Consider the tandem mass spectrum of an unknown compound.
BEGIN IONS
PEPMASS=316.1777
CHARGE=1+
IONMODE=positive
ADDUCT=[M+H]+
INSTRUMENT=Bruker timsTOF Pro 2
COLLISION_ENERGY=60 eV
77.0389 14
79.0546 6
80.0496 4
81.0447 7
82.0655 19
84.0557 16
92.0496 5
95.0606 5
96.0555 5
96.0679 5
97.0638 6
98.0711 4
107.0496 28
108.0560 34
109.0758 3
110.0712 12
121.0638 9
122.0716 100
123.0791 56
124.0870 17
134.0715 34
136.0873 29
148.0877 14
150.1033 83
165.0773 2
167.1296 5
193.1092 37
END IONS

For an [M+H]+ ion, the uncharged species has mass 316.1777 - 1.0073 = 315.1704 Da.
Formula: C16H21N5O2, +2.9 ppm, RDBE 9 (one of 24 candidates at 10 ppm).
Interpreting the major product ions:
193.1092 C9H13N4O+, loss of C7H9NO
150.1033 C8H12N3+, loss of C8H10N2O2
136.0873 C7H10N3+, loss of C9H12N2O2
134.0715 C7H8N3+, loss of C9H14N2O2
122.0716 C6H8N3+, loss of C10H14N2O2
108.0560 C5H6N3+, loss of C11H16N2O2
107.0496 C7H7O+, loss of C9H15N5O
Fragment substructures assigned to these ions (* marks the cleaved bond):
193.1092 *C(=O)N1CCC(c2nncn2C)CC1
150.1033 *CCC(CC*)c1nncn1C
107.0496 *Cc1cccc(O)c1
Hence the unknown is C1CC(c2nncn2C)CCN1C(=O)NCc1cccc(O)c1, corresponding to C16H21N5O2.
